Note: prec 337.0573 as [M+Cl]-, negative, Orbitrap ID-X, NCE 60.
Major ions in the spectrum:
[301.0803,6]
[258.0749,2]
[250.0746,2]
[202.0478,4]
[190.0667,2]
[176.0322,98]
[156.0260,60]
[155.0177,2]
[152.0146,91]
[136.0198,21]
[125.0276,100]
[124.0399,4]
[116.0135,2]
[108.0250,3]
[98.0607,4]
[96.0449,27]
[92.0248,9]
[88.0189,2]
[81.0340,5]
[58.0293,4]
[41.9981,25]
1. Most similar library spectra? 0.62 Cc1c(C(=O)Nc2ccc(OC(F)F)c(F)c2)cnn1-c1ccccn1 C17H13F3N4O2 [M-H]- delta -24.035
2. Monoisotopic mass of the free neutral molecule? 302.0878
3. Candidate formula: C13H13F3N2O3
4. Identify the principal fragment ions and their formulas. 301.0803 C13H12F3N2O3-, 124.0399 C6H6NO2-, 98.0607 C5H8NO-, 96.0449 C5H6NO-, 81.0340 C5H5O-, 58.0293 C2H4NO-, 41.9981 CNO-
5. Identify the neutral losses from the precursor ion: ClH (hydrogen chloride) to 301.0803
6. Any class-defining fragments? 41.9981 = cyanate
7. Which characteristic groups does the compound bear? amide, lactam, benzene ring, aryl fluoride
8. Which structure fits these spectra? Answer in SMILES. O=C1CCCC(C(=O)Nc2ccc(OC(F)F)c(F)c2)N1
